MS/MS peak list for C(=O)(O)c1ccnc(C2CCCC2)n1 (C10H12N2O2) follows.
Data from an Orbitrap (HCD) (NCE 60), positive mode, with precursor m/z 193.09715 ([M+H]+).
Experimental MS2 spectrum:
(41.03842,22) C3H5+
(52.01794,40)
(54.03357,12)
(67.05388,3) C5H7+
(69.06950,100) C5H9+
(79.02869,89) C4H3N2+
(147.09120,3) C9H11N2+
